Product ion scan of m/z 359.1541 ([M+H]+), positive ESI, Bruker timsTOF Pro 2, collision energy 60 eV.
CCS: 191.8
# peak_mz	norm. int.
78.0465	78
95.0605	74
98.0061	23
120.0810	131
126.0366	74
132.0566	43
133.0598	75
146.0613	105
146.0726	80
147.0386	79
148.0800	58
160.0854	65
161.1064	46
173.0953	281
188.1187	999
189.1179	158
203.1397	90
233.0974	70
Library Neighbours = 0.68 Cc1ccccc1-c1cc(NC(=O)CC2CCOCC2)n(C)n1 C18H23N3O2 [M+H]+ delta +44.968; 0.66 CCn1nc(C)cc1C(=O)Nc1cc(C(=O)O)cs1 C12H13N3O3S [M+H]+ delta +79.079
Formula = C18H22N4O2S
Precursor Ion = C18H23N4O2S+
Fragments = 188.1187 C11H14N3+, 146.0726 C8H8N3+
Groups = aniline nitrogen, sulfonamide, benzene ring, pyridine, imidazole
Smiles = Cc1ccc(S(=O)(=O)Nc2ccc3c(c2)nc(C(C)(C)C)n3C)cn1
Name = N-(2-tert-butyl-1-methyl-1H-1,3-benzodiazol-5-yl)-6-methylpyridine-3-sulfonamide
